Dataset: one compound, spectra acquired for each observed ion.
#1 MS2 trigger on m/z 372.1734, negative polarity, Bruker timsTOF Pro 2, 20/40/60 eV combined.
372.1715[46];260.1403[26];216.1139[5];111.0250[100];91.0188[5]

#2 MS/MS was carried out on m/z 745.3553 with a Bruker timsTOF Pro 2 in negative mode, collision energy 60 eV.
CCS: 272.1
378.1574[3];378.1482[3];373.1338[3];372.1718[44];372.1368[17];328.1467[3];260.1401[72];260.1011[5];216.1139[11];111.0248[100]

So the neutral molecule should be 373.1807 from 372.1734 as [M-H]-, 373.1813 from 745.3553 as [2M-H]-.
What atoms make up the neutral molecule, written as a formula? C20H24FN3O3. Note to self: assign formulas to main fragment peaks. from the [2M-H]- precursor, 260.1401 C14H18N3O2-, 216.1139 C12H14N3O-, 111.0248 C6H4FO-. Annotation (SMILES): CC1Cc2c(C(=O)N3CCC(Oc4cccc(F)c4)CC3)n[nH]c2C(C)O1.
